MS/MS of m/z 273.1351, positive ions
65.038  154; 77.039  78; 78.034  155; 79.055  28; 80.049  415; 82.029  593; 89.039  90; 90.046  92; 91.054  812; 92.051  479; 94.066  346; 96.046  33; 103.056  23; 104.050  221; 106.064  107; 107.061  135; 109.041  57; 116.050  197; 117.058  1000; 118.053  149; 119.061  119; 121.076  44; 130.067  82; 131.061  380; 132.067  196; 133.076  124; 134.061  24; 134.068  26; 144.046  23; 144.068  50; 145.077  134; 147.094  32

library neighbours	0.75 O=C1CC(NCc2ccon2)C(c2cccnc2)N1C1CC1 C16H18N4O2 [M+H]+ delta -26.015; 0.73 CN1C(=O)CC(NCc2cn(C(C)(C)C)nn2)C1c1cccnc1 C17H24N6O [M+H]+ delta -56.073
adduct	[M+H]+
formula	C14H16N4O2
name	(4R,5S)-1-methyl-4-{[(1,2-oxazol-3-yl)methyl]amino}-5-(pyridin-3-yl)pyrrolidin-2-one
smiles	CN1C(=O)CC(NCc2ccon2)C1c1cccnc1
instrument	Bruker timsTOF Pro 2
collision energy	60 eV
ccs	161.9
